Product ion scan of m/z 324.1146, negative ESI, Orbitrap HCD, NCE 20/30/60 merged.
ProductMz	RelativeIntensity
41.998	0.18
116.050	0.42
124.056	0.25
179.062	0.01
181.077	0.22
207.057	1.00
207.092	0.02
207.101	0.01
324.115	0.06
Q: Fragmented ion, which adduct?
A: [M-H]-
Q: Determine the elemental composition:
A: C18H16FN3O2
Q: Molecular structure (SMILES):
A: Cc1ccc(NC(=O)CNC(=O)c2c[nH]c3ccccc23)cc1F
